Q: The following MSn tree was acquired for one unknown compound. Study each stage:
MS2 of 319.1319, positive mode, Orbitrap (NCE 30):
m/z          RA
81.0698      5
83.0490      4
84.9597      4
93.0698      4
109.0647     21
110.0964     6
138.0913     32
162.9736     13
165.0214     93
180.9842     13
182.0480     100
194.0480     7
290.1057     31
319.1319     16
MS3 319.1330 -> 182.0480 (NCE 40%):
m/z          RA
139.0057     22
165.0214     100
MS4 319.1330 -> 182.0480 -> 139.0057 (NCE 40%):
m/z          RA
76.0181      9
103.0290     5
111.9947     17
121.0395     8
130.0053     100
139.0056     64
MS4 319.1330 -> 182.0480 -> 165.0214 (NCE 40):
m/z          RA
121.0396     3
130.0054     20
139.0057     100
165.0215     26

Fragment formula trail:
C16H20ClN4O+ -(C8H11NO)-> C8H9ClN3+ -(C2H5N)-> C6H4ClN2+
C16H20ClN4O+ -(C8H11NO)-> C8H9ClN3+ -(H3N)-> C8H6ClN2+
ADDUCT: [M+H]+
FORMULA: C16H19ClN4O
SMILES: n12cc(Cl)ccc1nc(CNC(=O)C1CC13CCNCC3)c2
